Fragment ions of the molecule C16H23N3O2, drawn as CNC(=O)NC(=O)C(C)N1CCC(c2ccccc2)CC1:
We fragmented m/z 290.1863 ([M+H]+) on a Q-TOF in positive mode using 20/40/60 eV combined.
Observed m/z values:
+++ (>30%): 188.144 [C13H18N+] 259.145 [C15H19N2O2+]. ++ (5-30%): 84.081 [C5H10N+] 91.055 [C7H7+] 103.055 [C8H7+] 129.069 [C10H9+] 131.086 [C10H11+] 233.166 [C14H21N2O+] 290.187 [C16H24N3O2+]. + (<5%): 115.055 [C9H7+] 116.063 [C9H8+] 117.070 [C9H9+].
Collision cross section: 171.4
